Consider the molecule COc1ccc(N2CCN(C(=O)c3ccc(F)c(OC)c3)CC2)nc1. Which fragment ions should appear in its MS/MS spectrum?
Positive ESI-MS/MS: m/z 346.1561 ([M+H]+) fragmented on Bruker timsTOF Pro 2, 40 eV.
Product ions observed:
77.039 3 C6H5+
95.029 5 C6H4F+
110.016 2
125.040 24 C7H6FO+
153.035 100 C8H6FO2+
CCS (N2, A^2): 178.2
